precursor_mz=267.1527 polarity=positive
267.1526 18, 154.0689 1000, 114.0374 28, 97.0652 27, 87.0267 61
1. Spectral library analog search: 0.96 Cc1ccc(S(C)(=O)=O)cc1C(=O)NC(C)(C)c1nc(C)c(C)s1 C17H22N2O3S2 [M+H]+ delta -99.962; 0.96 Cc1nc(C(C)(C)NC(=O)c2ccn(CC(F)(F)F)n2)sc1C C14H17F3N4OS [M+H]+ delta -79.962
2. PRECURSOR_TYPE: [M+H]+
3. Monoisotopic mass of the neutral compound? 266.1453
4. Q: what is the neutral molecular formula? C14H22N2OS
5. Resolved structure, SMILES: Cc1nc(C(C)(C)NC(=O)C2CC2(C)C)sc1C
6. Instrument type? Bruker timsTOF Pro 2
7. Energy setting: stepped 20/40/60 eV
8. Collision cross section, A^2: 165.3
